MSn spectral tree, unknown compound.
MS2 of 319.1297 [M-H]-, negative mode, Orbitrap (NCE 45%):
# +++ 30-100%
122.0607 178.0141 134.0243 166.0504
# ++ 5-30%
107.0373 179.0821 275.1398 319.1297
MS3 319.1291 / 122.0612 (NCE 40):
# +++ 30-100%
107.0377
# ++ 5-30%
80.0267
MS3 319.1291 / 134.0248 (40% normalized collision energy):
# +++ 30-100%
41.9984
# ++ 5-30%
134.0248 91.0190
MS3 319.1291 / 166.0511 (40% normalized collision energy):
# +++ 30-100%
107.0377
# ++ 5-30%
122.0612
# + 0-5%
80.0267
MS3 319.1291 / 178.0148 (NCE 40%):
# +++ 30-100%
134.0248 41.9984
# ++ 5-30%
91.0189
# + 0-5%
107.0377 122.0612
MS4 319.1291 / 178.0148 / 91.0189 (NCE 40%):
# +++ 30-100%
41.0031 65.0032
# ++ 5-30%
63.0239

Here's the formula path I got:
C16H19N2O5-, minus C9H11NO4 gives C7H8NO-
C16H19N2O5-, minus C9H15NO3 gives C7H4NO2-
C16H19N2O5-, minus C8H11NO2 gives C8H8NO3-
C16H19N2O5-, minus C8H15NO gives C8H4NO4-, minus C2HNO3 gives C6H3O-
1. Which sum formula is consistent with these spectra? C16H20N2O5
2. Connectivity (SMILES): COc1cc(NC(=O)CN2CCCCCC2=O)ccc1C(=O)O
